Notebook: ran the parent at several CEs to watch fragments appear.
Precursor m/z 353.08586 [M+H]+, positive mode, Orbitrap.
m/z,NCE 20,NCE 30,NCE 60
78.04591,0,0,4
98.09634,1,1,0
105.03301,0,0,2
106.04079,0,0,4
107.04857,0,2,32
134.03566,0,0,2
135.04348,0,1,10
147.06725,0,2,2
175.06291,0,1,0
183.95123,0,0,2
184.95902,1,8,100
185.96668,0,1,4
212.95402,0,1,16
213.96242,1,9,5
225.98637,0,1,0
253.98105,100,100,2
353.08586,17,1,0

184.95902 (C7H6BrO+) becomes the base peak at high energy, while 253.98105 (C10H9BrNO2+) holds that role at low energy.
Fragments	253.98105 C10H9BrNO2+; 212.95402 C8H6BrO2+; 184.95902 C7H6BrO+; 107.04857 C7H7O+
Formula	C16H21BrN2O2
Smiles	COc1cc(CNC2CCCCC2)cc(Br)c1OCC#N
Name	{2-bromo-4-[(cyclohexylamino)methyl]-6-methoxyphenoxy}acetonitrile
